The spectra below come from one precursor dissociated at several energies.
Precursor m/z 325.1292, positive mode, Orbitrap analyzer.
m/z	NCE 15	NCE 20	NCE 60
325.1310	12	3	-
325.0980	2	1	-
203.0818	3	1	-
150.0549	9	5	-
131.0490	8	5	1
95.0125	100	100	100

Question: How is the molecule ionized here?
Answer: [M+H]+
Question: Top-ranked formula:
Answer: C17H16N4O3
Question: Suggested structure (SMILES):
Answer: O=C(c1ccoc1)N1CC(n2cc(COc3ccccc3)nn2)C1
